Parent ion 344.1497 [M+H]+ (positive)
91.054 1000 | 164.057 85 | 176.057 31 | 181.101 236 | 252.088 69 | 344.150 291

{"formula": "C20H17N5O", "neutral_losses": "C7H8 (toluene) to 252.088", "diagnostic_ions": "91.054 = benzyl/tropylium", "smiles": "O=C(c1nc2ncccn2n1)N(Cc1ccccc1)Cc1ccccc1", "instrument": "Orbitrap ID-X", "collision_energy": "NCE 20%"}
